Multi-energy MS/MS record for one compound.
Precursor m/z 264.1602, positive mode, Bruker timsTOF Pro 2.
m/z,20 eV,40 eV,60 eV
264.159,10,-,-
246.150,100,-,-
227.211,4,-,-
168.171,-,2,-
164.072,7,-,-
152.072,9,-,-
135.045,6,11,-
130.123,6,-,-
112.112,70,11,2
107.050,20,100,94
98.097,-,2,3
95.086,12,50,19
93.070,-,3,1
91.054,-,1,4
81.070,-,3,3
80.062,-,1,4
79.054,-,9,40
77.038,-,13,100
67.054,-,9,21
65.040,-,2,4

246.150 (C15H20NO2+) rules the low-energy spectrum, and 77.038 (C6H5+) rules the high-energy one.
Which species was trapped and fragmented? [M+H]+
Peak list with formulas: 246.150 C15H20NO2+; 135.045 C8H7O2+; 112.112 C7H14N+; 107.050 C7H7O+; 95.086 C7H11+; 79.054 C6H7+; 77.038 C6H5+; 67.054 C5H7+
Q: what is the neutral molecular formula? C15H21NO3
Propose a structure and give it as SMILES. O=C(Cc1ccccc1O)NCC1CCCCC1O
